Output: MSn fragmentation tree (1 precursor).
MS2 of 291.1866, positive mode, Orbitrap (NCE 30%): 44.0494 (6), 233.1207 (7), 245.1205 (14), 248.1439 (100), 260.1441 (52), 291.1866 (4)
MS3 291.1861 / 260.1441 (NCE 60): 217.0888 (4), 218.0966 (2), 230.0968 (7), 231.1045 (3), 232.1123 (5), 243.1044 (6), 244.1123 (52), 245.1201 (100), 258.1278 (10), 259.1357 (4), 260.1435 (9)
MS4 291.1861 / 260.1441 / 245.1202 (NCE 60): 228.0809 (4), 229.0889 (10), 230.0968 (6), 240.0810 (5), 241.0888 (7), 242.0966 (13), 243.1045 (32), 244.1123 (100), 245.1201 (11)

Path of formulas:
C20H23N2+, minus CH5N gives C19H18N+, minus CH3 gives C18H15N+
{"adduct": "[M+H]+", "formula": "C20H22N2", "class": "Organoheterocyclic compounds > Benzocycloheptapyridines", "smiles": "C1CC(=C2c3ccccc3CCc3cccnc32)CCN1C", "name": "Azatadine"}
